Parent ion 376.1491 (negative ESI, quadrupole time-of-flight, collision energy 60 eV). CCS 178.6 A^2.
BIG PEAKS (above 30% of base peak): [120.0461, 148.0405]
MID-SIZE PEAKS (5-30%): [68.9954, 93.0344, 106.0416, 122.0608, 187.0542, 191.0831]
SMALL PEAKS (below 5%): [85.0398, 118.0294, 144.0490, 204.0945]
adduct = [M+HCOO]-
candidate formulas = C15H20F3N3O2 (+0.4 ppm), C17H24ClF2NO (-1.7 ppm), C21H18FN3 (+7.3 ppm), C13H19F6N3 (+7.8 ppm); 43 CHNOPSFCl formulas within 10 ppm
formula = C15H20F3N3O2
fragments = 191.0831 C10H11N2O2-; 148.0405 C8H6NO2-; 93.0344 C6H5O-
smiles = O=C(NCc1cccc(O)c1)N1CCCN(CC(F)(F)F)CC1
name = N-[(3-hydroxyphenyl)methyl]-4-(2,2,2-trifluoroethyl)-1,4-diazepane-1-carboxamide
